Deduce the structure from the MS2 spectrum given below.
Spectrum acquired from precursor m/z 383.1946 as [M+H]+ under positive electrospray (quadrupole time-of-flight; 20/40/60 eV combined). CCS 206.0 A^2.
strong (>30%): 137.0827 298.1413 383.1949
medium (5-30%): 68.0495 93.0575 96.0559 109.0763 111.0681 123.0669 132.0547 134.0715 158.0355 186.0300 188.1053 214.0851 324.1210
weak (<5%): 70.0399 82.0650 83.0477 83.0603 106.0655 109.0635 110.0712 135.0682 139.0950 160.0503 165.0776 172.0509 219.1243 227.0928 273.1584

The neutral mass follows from [M+H]+ as 383.1946 - 1.0073 = 382.1873 Da.
Note: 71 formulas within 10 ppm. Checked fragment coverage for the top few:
C18H22N8O2 +2.0 ppm, 89%
C18H30N4OS2 +3.2 ppm, 82%
C13H22F4N8O +5.4 ppm, 80%
Of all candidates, C18H22N8O2 explains the product ions best (+2.0 ppm, RDBE 12).
Main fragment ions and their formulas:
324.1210 C15H14N7O2+, loss of C3H9N
298.1413 C14H16N7O+, loss of C4H7NO
186.0300 C9H4N3O2+, loss of C9H19N5
137.0827 C6H9N4+, loss of C12H14N4O2
132.0547 C7H6N3+, loss of C11H17N5O2
109.0763 C6H9N2+, loss of C12H14N6O2
96.0559 C4H6N3+, loss of C14H17N5O2
Fragment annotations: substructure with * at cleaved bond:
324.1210 *C(=O)Nc1ccc(-c2noc(C3Cn4cnnc4CN3C)n2)cc1
298.1413 *Nc1ccc(-c2noc(C3Cn4cnnc4CN3C)n2)cc1
186.0300 *C(=O)Nc1ccc(-c2noc(*)n2)cc1
137.0827 *C1Cn2cnnc2CN1C
The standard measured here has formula C18H22N8O2 and structure CC(C)NC(=O)Nc1ccc(-c2noc(C3Cn4cnnc4CN3C)n2)cc1.
